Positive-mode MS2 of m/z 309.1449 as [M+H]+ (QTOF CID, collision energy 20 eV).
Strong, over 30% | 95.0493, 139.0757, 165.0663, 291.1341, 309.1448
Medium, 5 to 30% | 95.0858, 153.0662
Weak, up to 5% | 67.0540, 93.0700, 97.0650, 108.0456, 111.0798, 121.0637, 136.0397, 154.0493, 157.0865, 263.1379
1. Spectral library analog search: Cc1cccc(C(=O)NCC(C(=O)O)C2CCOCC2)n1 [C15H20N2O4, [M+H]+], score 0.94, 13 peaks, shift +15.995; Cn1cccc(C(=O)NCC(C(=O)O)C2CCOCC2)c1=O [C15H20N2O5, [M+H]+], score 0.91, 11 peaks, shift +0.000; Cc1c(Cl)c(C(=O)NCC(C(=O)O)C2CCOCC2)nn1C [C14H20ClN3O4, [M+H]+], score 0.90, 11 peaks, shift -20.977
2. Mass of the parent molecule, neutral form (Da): 308.1372
3. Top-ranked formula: C15H20N2O5
4. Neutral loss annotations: H2O (water) to 291.1341
5. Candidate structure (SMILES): COc1ccnc(C(=O)NCC(C(=O)O)C2CCOCC2)c1
6. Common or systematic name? 3-[(4-methoxypyridin-2-yl)formamido]-2-(oxan-4-yl)propanoic acid
